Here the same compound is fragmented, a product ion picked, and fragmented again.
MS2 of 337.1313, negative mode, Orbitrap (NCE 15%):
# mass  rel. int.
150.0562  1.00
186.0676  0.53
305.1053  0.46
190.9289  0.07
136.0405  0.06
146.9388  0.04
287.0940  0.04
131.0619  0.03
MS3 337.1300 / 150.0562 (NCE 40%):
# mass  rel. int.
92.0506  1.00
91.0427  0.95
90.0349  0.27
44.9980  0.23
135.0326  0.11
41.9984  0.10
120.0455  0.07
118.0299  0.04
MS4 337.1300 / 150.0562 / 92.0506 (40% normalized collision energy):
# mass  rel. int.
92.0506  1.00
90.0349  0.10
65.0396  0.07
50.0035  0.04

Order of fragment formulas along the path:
C18H17N4O3-, minus C10H9N3O gives C8H8NO2-, minus C2H2O2 gives C6H6N-
Q: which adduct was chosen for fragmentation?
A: [M-H]-
Q: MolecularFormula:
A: C18H18N4O3
Q: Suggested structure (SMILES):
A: COC(=O)c1ccccc1NC(=O)CNCn1cnc2ccccc21
